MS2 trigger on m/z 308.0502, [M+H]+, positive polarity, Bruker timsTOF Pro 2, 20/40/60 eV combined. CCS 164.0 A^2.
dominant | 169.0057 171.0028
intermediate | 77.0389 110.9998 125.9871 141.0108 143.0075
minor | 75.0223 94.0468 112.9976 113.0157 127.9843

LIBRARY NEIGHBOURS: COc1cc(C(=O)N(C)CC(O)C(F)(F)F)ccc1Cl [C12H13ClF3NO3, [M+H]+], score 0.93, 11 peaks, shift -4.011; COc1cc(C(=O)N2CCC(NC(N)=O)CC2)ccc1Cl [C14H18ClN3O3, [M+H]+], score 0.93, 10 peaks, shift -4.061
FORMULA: C12H12ClF2NO4
FRAGMENTS: 125.9871 C6H3ClO+; 110.9998 C6H4Cl+; 77.0389 C6H5+
DIAGNOSTIC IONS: 77.0389 = phenyl
GROUPS: carboxylic acid; amide; methoxy; benzene ring; aryl chloride
SMILES: COc1cc(C(=O)NC(CC(F)F)C(=O)O)ccc1Cl
